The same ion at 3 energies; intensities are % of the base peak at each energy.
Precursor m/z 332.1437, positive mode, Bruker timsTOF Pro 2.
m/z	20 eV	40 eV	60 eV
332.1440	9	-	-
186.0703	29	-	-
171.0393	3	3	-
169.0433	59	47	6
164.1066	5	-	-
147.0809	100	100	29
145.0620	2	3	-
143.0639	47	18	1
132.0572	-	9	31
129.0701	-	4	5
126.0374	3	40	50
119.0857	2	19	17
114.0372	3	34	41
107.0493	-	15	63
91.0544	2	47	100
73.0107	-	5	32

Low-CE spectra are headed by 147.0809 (C10H11O+); high-CE spectra are headed by 91.0544 (C7H7+).
Adduct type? [M+H]+. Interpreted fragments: 186.0703 C7H12N3OS+, 169.0433 C7H9N2OS+, 147.0809 C10H11O+, 143.0639 C6H11N2S+, 126.0374 C6H8NS+, 119.0857 C9H11+, 114.0372 C5H8NS+, 107.0493 C7H7O+. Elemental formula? C17H21N3O2S. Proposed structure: C(=O)(NCCc1ncc(C)s1)NC1CCCOc2ccccc21.
